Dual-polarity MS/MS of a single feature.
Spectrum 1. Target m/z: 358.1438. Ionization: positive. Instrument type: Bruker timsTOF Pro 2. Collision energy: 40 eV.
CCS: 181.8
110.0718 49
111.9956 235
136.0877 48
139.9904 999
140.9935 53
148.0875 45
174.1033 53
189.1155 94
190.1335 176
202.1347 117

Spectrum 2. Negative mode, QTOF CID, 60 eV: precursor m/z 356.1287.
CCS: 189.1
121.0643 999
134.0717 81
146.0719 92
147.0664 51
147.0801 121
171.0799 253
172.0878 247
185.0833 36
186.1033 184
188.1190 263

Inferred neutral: 357.1365 from 358.1438 as [M+H]+, 357.1360 from 356.1287 as [M-H]-
Elemental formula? C18H20ClN5O. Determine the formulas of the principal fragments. from the [M+H]+ precursor, 202.1347 C12H16N3+, 190.1335 C11H16N3+, 174.1033 C10H12N3+, 139.9904 C6H3ClNO+, 111.9956 C5H3ClN+. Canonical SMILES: O=C(c1ccncc1Cl)N1CC(c2nc(C3CC3)n[nH]2)C(C2CC2)C1.
